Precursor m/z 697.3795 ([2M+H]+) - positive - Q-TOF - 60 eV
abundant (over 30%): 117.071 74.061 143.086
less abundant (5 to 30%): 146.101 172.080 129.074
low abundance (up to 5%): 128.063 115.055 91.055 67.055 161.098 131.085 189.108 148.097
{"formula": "C19H28N2O2S", "smiles": "C1CC(NC(=O)NC2CCC(SCC)C2)CC(c2ccccc2)O1"}
